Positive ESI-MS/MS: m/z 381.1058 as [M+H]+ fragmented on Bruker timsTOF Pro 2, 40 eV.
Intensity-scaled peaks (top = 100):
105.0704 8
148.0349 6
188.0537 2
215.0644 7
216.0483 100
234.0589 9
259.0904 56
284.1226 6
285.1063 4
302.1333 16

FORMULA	C16H20N4O3S2
SMILES	C1CN(C(=O)c2csc(Cc3ccc(C)cc3)n2)CCN1S(N)(=O)=O
